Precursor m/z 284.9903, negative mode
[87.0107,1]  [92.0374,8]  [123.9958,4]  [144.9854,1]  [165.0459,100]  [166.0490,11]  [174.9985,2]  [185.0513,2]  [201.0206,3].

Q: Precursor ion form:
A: [M-H]-
Q: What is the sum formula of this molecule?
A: C11H8ClFN2O2S
Q: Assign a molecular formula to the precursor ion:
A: C11H7ClFN2O2S-
Q: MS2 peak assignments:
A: 92.0374 C5H4N2-
Q: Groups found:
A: sulfonamide; benzene ring; pyridine; aryl fluoride; aryl chloride
Q: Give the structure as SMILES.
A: c1(NS(=O)(=O)c2c(F)cccc2Cl)ccncc1
Q: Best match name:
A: 2-chloro-6-fluoro-N-(pyridin-4-yl)benzene-1-sulfonamide
Q: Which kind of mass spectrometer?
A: Bruker timsTOF Pro 2
Q: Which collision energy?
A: 40 eV
Q: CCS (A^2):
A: 153.3
